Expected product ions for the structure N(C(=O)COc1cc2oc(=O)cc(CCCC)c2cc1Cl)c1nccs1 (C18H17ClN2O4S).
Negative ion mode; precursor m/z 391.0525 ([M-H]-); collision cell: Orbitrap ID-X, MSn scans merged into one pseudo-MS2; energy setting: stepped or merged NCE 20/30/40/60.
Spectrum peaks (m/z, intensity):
Abundant, above 30% of base peak: [207.992 [C10H5ClO3-]; 251.047]
Less abundant, 5-30%: [116.026; 144.021; 179.998 [C9H5ClO2-]; 209.000 [C10H6ClO3-]; 215.070 [C13H11O3-]; 221.000 [C11H6ClO3-]]
Low abundance, below 5%: [166.990 [C8H4ClO2-]]
